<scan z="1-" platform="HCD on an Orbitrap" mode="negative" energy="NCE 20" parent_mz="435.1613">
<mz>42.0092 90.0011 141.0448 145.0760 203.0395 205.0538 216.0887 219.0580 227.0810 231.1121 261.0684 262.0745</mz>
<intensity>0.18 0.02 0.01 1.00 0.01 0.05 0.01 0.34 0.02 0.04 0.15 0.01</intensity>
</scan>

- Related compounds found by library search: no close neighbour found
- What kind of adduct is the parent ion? [M-H]-
- Monoisotopic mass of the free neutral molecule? 436.1681
- Which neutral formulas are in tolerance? C22H21F5N4 (-0.1 ppm), C15H29F4N4O2PS (+0.2 ppm), C22H24N6O2S (+1.0 ppm), C16H31F3N2O4S2 (+1.9 ppm), C17H25ClN10S (+3.0 ppm); 104 CHNOPSFCl formulas within 5 ppm
- Neutral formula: C22H24N6O2S
- Suggested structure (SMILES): c1(CCNC(=O)CSc2nnnn2-c2ccccc2CC)c[nH]c2cc(OC)ccc12
